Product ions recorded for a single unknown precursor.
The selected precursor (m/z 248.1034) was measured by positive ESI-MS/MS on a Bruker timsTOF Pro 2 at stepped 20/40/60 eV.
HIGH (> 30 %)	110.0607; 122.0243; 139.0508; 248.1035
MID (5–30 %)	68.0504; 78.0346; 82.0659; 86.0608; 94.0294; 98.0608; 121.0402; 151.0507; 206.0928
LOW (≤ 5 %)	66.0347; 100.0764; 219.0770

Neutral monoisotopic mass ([M+H]+): 248.1034 - 1.0073 = 247.0961 Da
For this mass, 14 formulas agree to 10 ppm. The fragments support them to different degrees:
C12H13N3O3 +1.7 ppm, 100%
C9H14FN3O4 -2.9 ppm, 66%
C10H18NO4P -4.9 ppm, 56%
C7H14ClN7O +5.2 ppm, 96%
C11H18ClNO3 -5.7 ppm, 47%
Most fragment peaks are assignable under C12H13N3O3, so it is kept (+1.7 ppm, RDBE 8).
Peak-by-peak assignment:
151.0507 C7H7N2O2+, loss of C5H7NO
139.0508 C6H7N2O2+, loss of C6H7NO
122.0243 C6H4NO2+, loss of C6H10N2O
110.0607 C6H8NO+, loss of C6H6N2O2
98.0608 C5H8NO+, loss of C7H6N2O2
94.0294 C5H4NO+, loss of C7H10N2O2
68.0504 C4H6N+, loss of C8H8N2O3
Substructures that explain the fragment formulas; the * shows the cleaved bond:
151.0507 *CNC(=O)c1ccc(O)nc1
139.0508 *NC(=O)c1ccc(O)nc1
122.0243 *C(=O)c1ccc(O)nc1
110.0607 *Cc1c(C)noc1C
Compound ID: N-[(3,5-dimethyl-1,2-oxazol-4-yl)methyl]-6-hydroxypyridine-3-carboxamide; molecular formula C12H13N3O3; SMILES Cc1noc(C)c1CNC(=O)c1ccc(O)nc1
